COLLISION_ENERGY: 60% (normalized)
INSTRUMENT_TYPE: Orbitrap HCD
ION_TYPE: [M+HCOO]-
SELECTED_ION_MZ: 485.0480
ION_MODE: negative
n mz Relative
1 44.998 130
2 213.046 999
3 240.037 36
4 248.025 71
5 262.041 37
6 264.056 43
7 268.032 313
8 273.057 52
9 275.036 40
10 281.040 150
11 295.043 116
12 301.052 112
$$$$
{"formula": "C18H12ClF3N4O4", "name": "Delafloxacin", "smiles": "Nc1nc(-n2cc(C(=O)O)c(=O)c3cc(F)c(N4CC(O)C4)c(Cl)c32)c(F)cc1F"}
